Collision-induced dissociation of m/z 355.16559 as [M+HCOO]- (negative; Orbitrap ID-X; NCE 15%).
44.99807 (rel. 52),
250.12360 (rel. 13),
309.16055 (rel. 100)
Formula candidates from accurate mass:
C19H22N2O2 (-2.4 ppm), C11H24ClFN6O (-3.3 ppm), C13H27ClN2O4 (+4.7 ppm); 12 CHNOPSFCl formulas within 5 ppm
What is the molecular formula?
C19H22N2O2
Major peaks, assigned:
309.16055 C19H21N2O2-; 250.12360 C17H16NO-
Translate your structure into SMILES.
CC(=O)NC(Cc1ccccc1)C(=O)NC(C)c1ccccc1
